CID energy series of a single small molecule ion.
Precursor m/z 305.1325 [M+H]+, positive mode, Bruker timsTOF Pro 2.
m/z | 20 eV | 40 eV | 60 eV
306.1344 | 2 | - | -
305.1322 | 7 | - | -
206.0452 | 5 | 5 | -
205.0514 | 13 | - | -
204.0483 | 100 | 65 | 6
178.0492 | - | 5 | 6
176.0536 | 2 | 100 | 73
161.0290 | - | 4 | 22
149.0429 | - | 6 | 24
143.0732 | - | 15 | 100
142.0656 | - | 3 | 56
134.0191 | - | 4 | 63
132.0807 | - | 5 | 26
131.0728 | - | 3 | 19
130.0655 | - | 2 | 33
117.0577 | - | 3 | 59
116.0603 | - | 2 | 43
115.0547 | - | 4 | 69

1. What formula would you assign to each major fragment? 204.0483 C11H10NOS+, 176.0536 C10H10NS+, 161.0290 C9H7NS+
2. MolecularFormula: C16H20N2O2S
3. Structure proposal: s1c(C)c(C)c(C(=O)NCC2CCOC2)c1-n1cccc1
